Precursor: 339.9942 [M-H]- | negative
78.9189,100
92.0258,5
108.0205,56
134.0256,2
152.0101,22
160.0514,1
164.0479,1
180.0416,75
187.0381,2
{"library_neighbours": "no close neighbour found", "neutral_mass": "341.0011", "formula": "C12H12BrN3O4", "precursor_ion": "C12H11BrN3O4-", "fragments": "180.0416 C7H6N3O3-; 108.0205 C4H2N3O-; 78.9189 Br-", "diagnostic_ions": "78.9189 = bromide", "rdbe": "8", "groups": "ester; amide; furan; pyrazole; aryl bromide", "smiles": "CCOC(=O)c1cc(NC(=O)c2oc(Br)cc2C)[nH]n1", "instrument": "Bruker timsTOF Pro 2", "collision_energy": "40 eV", "ccs": "173.9"}
